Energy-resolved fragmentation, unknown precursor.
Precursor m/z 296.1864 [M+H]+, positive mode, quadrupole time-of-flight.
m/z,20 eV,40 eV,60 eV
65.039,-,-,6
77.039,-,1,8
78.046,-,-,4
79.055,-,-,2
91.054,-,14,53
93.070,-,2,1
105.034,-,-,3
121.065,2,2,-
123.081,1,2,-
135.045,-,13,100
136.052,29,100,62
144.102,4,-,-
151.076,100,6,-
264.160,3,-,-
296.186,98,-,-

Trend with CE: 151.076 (C9H11O2+) dominant early, 135.045 (C8H7O2+) dominant late.
What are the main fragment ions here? 151.076 C9H11O2+; 136.052 C8H8O2+; 135.045 C8H7O2+; 91.054 C7H7+
Q: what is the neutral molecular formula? C16H25NO4
Top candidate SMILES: COCC1CC(OC)CN1Cc1cccc(OC)c1OC
